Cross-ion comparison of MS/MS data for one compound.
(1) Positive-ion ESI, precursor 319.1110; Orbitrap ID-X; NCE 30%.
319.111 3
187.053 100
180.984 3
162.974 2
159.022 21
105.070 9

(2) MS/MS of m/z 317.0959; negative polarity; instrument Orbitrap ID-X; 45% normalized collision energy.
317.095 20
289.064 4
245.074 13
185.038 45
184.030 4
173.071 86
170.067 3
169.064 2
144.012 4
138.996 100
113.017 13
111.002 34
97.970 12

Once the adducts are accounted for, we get 318.1037 from 319.1110 as [M+H]+; 318.1032 from 317.0959 as [M-H]-.
Neutral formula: C16H18N2O3S. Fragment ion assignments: from the [M-H]- precursor, 245.074 C13H13N2OS-; 185.038 C7H9N2O2S-; 138.996 C5H3N2OS-; 113.017 C4H5N2S-; 111.002 C4H3N2S-. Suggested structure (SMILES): CCOC(=O)c1sc(NC(=O)CCc2ccccc2)nc1C.
